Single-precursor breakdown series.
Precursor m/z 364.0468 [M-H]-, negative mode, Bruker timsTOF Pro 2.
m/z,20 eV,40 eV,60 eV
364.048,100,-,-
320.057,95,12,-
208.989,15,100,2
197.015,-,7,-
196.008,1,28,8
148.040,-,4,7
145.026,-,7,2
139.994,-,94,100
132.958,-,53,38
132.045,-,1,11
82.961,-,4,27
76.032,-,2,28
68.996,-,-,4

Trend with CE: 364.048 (C14H13F3NO5S-) dominant early, 139.994 (C6H4O2S-) dominant late.
1. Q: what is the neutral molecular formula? C14H14F3NO5S
2. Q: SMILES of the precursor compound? C(F)(F)(F)S(=O)(=O)c1ccc(C(=O)N2CCCC(C(=O)O)C2)cc1
3. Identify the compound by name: 1-(4-trifluoromethanesulfonylbenzoyl)piperidine-3-carboxylic acid
